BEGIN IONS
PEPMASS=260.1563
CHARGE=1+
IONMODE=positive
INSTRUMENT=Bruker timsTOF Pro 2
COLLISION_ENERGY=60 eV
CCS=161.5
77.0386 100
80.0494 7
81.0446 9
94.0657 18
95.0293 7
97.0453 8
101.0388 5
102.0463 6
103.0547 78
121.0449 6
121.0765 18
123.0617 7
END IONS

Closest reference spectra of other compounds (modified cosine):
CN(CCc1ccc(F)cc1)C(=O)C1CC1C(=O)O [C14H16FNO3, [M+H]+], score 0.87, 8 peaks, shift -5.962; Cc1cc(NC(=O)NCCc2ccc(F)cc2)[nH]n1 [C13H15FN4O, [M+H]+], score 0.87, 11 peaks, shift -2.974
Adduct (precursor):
[M+H]+
Monoisotopic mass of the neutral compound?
259.1485
Formulas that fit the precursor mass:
C15H18FN3 (+2.1 ppm), C12H19F2N3O (-2.3 ppm), C14H23ClFN (-4.9 ppm), C9H20F3N3O2 (-6.7 ppm), C10H21N5OS (+9.0 ppm)
Give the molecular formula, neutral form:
C15H18FN3
Formula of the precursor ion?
C15H19FN3+
Can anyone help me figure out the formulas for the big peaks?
121.0765 C7H9N2+; 103.0547 C8H7+; 77.0386 C6H5+
Moieties:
secondary amine, benzene ring, pyrazole, aryl fluoride
Which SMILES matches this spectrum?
CC(NC1CCc2[nH]ncc2C1)c1cccc(F)c1
Q: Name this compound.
N-[1-(3-fluorophenyl)ethyl]-4,5,6,7-tetrahydro-1H-indazol-5-amine
